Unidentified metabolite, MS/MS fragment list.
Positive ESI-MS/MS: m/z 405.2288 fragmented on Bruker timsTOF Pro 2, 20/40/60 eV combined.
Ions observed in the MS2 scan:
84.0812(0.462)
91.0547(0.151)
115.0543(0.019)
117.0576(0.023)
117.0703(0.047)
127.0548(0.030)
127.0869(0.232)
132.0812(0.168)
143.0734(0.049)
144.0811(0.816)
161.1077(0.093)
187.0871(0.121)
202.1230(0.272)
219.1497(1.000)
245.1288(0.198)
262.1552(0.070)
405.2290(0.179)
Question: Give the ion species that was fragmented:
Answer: [M+H]+
Question: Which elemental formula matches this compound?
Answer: C24H28N4O2
Question: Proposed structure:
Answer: O=C(NCCc1cc2ccccc2[nH]1)NC1CCCN(C(=O)Cc2ccccc2)C1
Question: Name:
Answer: 3-[2-(1H-indol-2-yl)ethyl]-1-[1-(2-phenylacetyl)piperidin-3-yl]urea
